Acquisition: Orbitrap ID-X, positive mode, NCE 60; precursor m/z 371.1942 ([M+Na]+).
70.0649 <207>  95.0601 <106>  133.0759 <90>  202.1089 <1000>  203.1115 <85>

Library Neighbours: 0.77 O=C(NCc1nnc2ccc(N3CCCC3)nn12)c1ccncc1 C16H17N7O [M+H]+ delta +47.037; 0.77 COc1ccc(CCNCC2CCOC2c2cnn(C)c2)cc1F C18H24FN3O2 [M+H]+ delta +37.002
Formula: C19H28N2O4
Precursor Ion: C19H28N2NaO4+
Smiles: CC(C)(C)OC(=O)NC1CCCC(NC(=O)OCc2ccccc2)C1
